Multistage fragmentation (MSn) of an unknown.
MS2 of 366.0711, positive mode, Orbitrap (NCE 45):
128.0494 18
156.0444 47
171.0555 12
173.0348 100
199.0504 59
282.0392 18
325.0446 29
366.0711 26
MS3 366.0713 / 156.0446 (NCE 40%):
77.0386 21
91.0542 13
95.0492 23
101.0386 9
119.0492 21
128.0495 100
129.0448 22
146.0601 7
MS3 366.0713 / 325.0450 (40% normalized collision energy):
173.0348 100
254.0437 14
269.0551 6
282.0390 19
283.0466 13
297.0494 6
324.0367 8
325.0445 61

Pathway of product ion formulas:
C19H13FN3O2S+, minus C2H3N gives C17H10FN2O2S+
Question: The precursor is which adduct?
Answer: [M+H]+
Question: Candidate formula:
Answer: C19H12FN3O2S
Question: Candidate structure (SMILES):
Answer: CC1=NN=C(c2cc3c(F)cccc3s2)c2cc3oc(=O)[nH]c3cc2C1
Question: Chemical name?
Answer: Afizagabar
